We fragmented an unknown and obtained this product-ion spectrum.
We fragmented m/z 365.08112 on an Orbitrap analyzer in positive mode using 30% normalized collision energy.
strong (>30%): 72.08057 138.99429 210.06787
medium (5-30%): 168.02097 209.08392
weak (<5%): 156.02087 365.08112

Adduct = [M+H]+
Precursor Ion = C18H19Cl2N2O2+
Fragments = 210.06787 C11H13ClNO+, 138.99429 C7H4ClO+, 72.08057 C4H10N+
Formula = C18H18Cl2N2O2
Rdbe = 10
Smiles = c1cc(Cl)cc(C(=O)NCCCCNC(=O)c2cccc(Cl)c2)c1
